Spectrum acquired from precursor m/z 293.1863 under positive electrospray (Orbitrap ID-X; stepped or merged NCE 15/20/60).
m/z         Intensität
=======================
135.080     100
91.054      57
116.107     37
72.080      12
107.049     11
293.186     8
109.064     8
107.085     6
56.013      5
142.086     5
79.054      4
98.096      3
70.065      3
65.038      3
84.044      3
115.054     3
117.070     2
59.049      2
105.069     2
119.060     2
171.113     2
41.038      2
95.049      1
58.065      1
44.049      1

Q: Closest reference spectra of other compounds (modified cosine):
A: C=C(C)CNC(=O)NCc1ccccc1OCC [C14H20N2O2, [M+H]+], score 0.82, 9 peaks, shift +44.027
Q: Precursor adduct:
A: [M+H]+
Q: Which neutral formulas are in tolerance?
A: C16H24N2O3 (+1.1 ppm), C9H24N8OS (-1.2 ppm), C14H26F2N2S (+1.9 ppm), C13H25FN2O4 (-2.8 ppm), C10H25N6O2P (+4.7 ppm); 7 CHNOPSFCl formulas within 5 ppm
Q: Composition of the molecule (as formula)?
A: C16H24N2O3
Q: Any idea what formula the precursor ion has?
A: C16H25N2O3+
Q: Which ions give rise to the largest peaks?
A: 135.080 C9H11O+, 116.107 C6H14NO+, 107.049 C7H7O+, 91.054 C7H7+, 72.080 C4H10N+
Q: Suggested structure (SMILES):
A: CCOc1ccccc1CNC(=O)N1CCCOC(C)C1
